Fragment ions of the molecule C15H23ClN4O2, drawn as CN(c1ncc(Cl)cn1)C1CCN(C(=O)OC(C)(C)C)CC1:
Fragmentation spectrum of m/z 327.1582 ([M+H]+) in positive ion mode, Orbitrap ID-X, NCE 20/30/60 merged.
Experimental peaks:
low [0-5%]: [67.0538 / 156.0318]
mid [5-30%]: [55.0539 / 57.0695 / 227.1057]
high [30-100%]: [56.0492 / 84.0803 / 128.0701 / 144.0319 / 271.0957]
